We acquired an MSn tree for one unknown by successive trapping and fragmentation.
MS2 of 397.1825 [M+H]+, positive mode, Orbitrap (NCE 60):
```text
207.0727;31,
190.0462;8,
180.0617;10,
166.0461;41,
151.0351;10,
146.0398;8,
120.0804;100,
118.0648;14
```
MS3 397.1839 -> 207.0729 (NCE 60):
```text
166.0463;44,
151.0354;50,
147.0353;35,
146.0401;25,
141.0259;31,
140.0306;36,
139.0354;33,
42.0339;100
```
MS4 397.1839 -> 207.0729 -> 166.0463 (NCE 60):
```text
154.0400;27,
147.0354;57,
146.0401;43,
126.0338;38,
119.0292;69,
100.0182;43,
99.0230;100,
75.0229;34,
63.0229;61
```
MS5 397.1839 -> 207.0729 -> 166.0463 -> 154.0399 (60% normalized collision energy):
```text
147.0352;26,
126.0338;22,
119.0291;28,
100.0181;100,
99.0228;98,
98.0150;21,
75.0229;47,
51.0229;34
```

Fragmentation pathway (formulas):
C22H23F2N4O+ -(C11H14N2O)-> C11H9F2N2+ -(C2H3N)-> C9H6F2N+
Formula	C22H22F2N4O
Smiles	Cn1cc(CNc2cccc(CN3CCCC3=O)c2)c(-c2cc(F)ccc2F)n1
Name	1-{[3-({[3-(2,5-difluorophenyl)-1-methyl-1H-pyrazol-4-yl]methyl}amino)phenyl]methyl}pyrrolidin-2-one
